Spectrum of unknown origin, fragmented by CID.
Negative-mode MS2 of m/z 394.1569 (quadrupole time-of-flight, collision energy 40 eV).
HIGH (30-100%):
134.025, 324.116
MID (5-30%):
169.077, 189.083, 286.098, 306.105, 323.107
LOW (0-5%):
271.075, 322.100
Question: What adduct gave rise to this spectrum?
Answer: [M-H]-
Question: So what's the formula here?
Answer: C22H22FN3O3
Question: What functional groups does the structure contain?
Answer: amide, benzene ring, pyrazole, aryl fluoride
Question: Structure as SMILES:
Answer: Cc1cc(C)n(-c2ccc(C(=O)Nc3ccccc3OC3CCOC3)cc2F)n1
Question: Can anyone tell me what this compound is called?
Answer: 4-(3,5-dimethyl-1H-pyrazol-1-yl)-3-fluoro-N-[2-(oxolan-3-yloxy)phenyl]benzamide
